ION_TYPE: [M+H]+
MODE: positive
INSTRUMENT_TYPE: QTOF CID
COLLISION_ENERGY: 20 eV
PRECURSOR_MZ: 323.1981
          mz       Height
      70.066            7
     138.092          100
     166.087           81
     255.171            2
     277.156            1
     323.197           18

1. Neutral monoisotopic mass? 322.1893
2. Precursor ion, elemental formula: C17H27N2O4+
3. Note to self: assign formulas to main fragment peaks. 166.087 C9H12NO2+; 138.092 C8H12NO+; 70.066 C4H8N+
4. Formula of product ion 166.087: C9H12NO2+
5. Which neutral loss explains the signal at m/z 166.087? C8H15NO2
6. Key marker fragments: 70.066 = pyrrolinium (proline/pyrrolidine immonium)
7. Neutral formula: C17H26N2O4
8. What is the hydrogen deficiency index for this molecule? 6
9. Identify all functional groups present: ester; amide; pyrrolidine
10. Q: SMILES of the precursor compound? CCOC(=O)C1CCC(NC(=O)C2CCCN2C(=O)C2CC2)C1
11. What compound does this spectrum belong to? ethyl (1R,3S)-3-(1-cyclopropanecarbonylpyrrolidine-2-amido)cyclopentane-1-carboxylate
